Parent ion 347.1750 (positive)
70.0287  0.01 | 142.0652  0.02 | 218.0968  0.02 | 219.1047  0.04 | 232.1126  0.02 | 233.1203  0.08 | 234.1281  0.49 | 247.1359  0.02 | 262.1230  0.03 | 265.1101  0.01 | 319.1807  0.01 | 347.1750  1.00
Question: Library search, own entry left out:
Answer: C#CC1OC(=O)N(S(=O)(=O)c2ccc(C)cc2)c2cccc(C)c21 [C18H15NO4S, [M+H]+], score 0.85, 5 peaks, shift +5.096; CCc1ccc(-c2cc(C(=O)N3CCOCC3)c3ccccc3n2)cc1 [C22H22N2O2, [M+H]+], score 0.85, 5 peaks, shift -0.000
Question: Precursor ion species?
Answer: [M+H]+
Question: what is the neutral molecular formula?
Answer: C22H22N2O2
Question: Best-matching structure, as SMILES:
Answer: Cc1ccc(-c2cc(C(=O)N3CCOCC3)c3cccc(C)c3n2)cc1
Question: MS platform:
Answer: Orbitrap ID-X
Question: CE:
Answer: stepped or merged NCE 20/60
